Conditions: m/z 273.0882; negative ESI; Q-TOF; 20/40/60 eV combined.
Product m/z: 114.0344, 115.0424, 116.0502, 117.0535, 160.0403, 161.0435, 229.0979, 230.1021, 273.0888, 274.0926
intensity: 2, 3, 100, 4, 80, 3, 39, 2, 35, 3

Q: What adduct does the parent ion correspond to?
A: [M-H]-
Q: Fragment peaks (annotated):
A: 229.0979 C13H13N2O2-; 116.0502 C8H6N-; 115.0424 C8H5N-
Q: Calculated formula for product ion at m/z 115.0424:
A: C8H5N-
Q: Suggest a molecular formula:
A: C14H14N2O4
Q: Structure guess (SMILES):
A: C(=O)(O)C1COCCN1C(=O)c1cccc2cc[nH]c12
